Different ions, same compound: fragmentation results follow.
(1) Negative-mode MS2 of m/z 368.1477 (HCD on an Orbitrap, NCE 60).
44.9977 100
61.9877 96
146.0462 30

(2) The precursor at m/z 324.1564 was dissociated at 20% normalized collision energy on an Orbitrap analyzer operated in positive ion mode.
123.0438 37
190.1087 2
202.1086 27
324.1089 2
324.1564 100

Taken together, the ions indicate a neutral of 323.1495 from 368.1477 as [M+HCOO]-; 323.1491 from 324.1564 as [M+H]+.
Molecular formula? C16H17N7O. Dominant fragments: from the [M+H]+ precursor, 202.1086 C10H12N5+. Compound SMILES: O=C(NCc1nnc2ccc(N3CCCC3)nn12)c1ccncc1.
